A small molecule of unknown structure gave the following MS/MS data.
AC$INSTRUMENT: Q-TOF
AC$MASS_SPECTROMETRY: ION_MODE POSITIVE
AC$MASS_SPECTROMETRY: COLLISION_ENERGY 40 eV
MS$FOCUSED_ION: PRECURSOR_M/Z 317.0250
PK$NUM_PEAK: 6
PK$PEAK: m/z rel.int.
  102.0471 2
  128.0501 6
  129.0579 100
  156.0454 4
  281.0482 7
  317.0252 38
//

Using [M+H]+, the arithmetic 317.0250 - 1.0073 gives 316.0177 Da for M.
Within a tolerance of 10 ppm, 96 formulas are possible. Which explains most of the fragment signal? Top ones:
C11H7ClF2N4O3 +0.8 ppm, 100%
C13H11Cl2FN2O2 -1.4 ppm, 100%
C16H10Cl2N2O +2.2 ppm, 100%
Tie-break: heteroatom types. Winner C16H10Cl2N2O (+2.2 ppm, RDBE 12); runner-up C11H7ClF2N4O3 needs more element kinds.
With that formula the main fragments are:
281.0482 C16H10ClN2O+, loss of hydrogen chloride (ClH)
156.0454 C10H6NO+, loss of C6H5Cl2N
129.0579 C9H7N+, loss of C7H4Cl2NO
128.0501 C9H6N+, loss of C7H5Cl2NO
Putative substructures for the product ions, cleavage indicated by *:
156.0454 *C(=O)c1ccc2ncccc2c1
129.0579 *c1ccc2ncccc2c1
128.0501 *c1ccc2ncccc2c1
These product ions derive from O=C(Nc1cccc(Cl)c1Cl)c1ccc2ncccc2c1, molecular formula C16H10Cl2N2O.
